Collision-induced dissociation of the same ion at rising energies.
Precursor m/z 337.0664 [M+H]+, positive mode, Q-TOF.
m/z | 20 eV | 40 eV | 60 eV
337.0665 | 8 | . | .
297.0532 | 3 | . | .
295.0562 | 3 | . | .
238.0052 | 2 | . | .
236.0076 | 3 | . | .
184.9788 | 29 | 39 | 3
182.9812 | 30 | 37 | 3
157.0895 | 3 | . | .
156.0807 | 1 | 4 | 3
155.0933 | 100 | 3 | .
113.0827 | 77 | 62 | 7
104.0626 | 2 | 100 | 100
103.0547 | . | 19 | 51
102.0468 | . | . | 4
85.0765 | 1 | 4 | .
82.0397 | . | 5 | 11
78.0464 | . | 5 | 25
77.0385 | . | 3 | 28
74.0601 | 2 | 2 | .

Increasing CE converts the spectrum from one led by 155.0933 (C6H11N4O+) to one led by 104.0626 (C8H8+).
{"fragments": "182.9812 C8H8Br+, 155.0933 C6H11N4O+, 113.0827 C4H9N4+, 104.0626 C8H8+, 103.0547 C8H7+, 82.0397 C3H4N3+, 78.0464 C6H6+, 77.0385 C6H5+", "formula": "C14H17BrN4O", "smiles": "CC(=O)N(C)Cc1cn(C(C)c2ccccc2Br)nn1", "name": "N-({1-[1-(2-bromophenyl)ethyl]-1H-1,2,3-triazol-4-yl}methyl)-N-methylacetamide"}
